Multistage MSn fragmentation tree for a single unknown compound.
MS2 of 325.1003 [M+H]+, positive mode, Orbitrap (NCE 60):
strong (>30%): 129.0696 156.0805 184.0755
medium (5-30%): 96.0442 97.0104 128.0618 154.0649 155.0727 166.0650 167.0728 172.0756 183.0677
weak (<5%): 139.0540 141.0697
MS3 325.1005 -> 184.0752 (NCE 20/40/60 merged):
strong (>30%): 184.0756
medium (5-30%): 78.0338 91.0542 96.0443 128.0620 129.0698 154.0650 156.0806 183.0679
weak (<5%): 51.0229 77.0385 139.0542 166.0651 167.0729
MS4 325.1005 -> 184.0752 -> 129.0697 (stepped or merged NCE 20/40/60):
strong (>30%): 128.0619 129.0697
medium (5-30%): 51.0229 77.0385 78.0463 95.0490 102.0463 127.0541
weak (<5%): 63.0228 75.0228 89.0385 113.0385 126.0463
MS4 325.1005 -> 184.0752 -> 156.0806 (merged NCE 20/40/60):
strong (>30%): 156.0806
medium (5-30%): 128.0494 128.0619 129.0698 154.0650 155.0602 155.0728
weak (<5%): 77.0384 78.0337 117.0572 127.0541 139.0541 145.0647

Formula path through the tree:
C18H17N2O2S+ -(C6H7NOS)-> C12H10NO+ -(C2HNO)-> C10H9+
C18H17N2O2S+ -(C6H7NOS)-> C12H10NO+ -(CO)-> C11H10N+
1. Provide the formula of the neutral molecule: C18H16N2O2S
2. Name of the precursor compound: N-[(2-PHENOXYPYRIDIN-3-YL)METHYL]-2-(THIOPHEN-3-YL)ACETAMIDE
3. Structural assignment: c1(Oc2ncccc2CNC(=O)Cc2ccsc2)ccccc1
